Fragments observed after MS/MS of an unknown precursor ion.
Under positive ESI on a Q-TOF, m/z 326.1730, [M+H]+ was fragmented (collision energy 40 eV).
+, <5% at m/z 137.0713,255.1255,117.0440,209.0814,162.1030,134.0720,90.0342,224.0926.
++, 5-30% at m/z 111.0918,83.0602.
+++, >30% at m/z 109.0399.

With [M+H]+ as the ion type, we get M = 326.1730 - 1.0073 = 325.1657.
Elemental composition C16H19N7O (+1.9 ppm, RDBE 11), picked from 33 formulas within 10 ppm.
The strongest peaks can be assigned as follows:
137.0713 C7H9N2O+, loss of C9H11N5
117.0440 C7H5N2+, loss of C9H15N5O
111.0918 C6H11N2+, loss of C10H9N5O
109.0399 C5H5N2O+, loss of C11H15N5
83.0602 C4H7N2+, loss of C12H13N5O
Parts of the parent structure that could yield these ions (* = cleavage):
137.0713 *C(=O)c1cc(C)nn1CC
111.0918 *c1cc(C)nn1CC
109.0399 *C(=O)c1cc(C)nn1*
83.0602 *c1cc(C)nn1*
Record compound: 1-ethyl-N-[3-(1-ethyl-1H-1,2,3,4-tetrazol-5-yl)phenyl]-3-methyl-1H-pyrazole-5-carboxamide [C16H19N7O] CCn1nc(C)cc1C(=O)Nc1cccc(-c2nnnn2CC)c1
